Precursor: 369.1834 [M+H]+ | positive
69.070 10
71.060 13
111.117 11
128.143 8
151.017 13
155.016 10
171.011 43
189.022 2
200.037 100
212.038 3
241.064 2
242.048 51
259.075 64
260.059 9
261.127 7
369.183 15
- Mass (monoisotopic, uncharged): 368.1770
- Formula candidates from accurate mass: C13H29ClN6O2S (0.0 ppm), C18H28N2O4S (-2.3 ppm), C16H22F2N6O2 (-3.0 ppm), C18H25F5O2 (-3.7 ppm); 35 CHNOPSFCl formulas within 5 ppm
- Give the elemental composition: C18H28N2O4S
- Compound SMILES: COc1ccc(S(=O)(=O)NCCC(=O)NC2CCCCCCC2)cc1
- Which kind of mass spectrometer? Orbitrap ID-X
- CE: NCE 20%
